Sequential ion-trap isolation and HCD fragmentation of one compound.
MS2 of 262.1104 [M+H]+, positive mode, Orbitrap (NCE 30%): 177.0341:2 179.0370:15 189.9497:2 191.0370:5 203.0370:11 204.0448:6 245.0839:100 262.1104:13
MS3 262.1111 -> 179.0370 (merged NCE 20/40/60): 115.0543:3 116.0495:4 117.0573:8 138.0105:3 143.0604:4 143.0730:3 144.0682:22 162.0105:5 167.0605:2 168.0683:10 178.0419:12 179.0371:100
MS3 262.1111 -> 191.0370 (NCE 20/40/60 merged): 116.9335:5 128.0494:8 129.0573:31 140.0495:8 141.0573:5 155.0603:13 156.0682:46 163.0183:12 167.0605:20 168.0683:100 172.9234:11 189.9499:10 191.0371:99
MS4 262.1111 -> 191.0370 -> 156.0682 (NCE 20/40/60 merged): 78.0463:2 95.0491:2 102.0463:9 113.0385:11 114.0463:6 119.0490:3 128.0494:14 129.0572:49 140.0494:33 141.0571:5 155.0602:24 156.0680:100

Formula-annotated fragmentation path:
C14H17ClN3+ -(C5H9N)-> C9H8ClN2+
C14H17ClN3+ -(C4H9N)-> C10H8ClN2+ -(Cl)-> C10H8N2+
Formula	C14H16ClN3
Smiles	NC(CNc1ccnc2cc(Cl)ccc12)C1CC1
